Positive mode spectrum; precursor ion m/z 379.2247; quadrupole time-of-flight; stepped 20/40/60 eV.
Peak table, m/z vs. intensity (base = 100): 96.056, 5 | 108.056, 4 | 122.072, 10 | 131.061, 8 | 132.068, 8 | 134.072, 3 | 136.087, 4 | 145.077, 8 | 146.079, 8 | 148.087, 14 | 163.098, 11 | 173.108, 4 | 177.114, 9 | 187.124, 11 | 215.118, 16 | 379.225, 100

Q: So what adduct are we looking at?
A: [M+H]+
Q: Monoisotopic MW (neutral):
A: 378.2168
Q: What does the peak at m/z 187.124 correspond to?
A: C12H15N2+
Q: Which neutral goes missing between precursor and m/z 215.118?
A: C8H12N4
Q: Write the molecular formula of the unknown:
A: C21H26N6O
Q: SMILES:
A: CCCCc1nc2ccccc2n1CC(=O)N1CCN(c2ncccn2)CC1
